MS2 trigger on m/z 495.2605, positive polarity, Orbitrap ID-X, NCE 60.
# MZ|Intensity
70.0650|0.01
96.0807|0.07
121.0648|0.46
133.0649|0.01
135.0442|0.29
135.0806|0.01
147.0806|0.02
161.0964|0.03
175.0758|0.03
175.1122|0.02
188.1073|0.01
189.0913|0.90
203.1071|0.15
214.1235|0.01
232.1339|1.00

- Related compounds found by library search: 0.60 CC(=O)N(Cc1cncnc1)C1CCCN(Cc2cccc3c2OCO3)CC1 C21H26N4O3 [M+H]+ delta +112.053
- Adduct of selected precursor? [M+H]+
- Formula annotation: C27H34N4O5
- Do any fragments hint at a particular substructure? 135.0442 = methylenedioxybenzyl or methoxybenzoyl
- Give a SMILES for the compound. COc1ccc(C(=O)C2CCN(CC(=O)N(Cc3nc4c(c(=O)[nH]3)COCC4)CC3CC3)CC2)cc1
- Compound: NVP-TNKS656
